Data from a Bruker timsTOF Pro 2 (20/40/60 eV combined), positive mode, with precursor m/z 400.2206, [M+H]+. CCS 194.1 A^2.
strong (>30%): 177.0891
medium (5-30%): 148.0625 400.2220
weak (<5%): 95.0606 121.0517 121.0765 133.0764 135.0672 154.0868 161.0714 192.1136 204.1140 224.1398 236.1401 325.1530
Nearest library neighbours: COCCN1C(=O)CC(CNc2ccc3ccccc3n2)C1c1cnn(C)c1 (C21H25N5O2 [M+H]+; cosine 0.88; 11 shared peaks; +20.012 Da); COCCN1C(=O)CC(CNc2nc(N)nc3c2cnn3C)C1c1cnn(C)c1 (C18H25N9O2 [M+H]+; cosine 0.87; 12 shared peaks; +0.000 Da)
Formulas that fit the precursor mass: C18H25N9O2 (+0.5 ppm), C21H32F2NO2P (-1.4 ppm), C18H39ClNO2PS (+1.4 ppm), C14H33N5O6S (-4.6 ppm), C15H35ClN5O3P (-8.2 ppm); 63 CHNOPSFCl formulas within 10 ppm
What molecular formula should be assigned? C18H25N9O2
Going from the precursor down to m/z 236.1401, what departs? C6H8N6
Q: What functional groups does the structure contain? lactam, methoxy, pyrazole, pyrimidine
Top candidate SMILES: COCCN1C(=O)CC(CNc2nc(N)c3cnn(C)c3n2)C1c1cnn(C)c1
